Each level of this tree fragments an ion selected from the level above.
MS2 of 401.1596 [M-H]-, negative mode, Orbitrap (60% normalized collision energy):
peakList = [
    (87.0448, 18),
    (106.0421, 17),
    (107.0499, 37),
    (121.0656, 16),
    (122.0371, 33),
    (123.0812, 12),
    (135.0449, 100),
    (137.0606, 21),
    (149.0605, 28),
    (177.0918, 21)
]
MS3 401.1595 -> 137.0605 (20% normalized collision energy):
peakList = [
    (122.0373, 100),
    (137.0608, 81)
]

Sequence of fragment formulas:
C22H25O7- -(C14H16O5)-> C8H9O2-
Formula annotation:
C22H26O7
Structure, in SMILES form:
CCCC1=CC2=C(CO1)C(=O)C(C)(OC(=O)c1c(C)cc(OC)cc1O)C(O)C2
